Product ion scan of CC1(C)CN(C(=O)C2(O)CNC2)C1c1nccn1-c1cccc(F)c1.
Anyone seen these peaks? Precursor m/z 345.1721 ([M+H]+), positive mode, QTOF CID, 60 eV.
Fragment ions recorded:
84.0448 16
109.0457 100
116.0499 12
135.0486 31
136.0564 47
163.0674 27
175.0673 23
187.0676 13
189.0835 11
190.0802 13
201.0818 26
217.1138 75
CCS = 155.3
